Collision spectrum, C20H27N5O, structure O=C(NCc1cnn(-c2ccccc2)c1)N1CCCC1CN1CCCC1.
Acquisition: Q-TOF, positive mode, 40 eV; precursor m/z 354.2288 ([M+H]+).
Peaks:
Large, above 30% of base peak: 84.0814,157.0771
Medium, 5-30%: 155.1553
Small, below 5%: 72.0815,128.0502,130.0663,181.1343
Ion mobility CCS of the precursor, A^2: 191.2
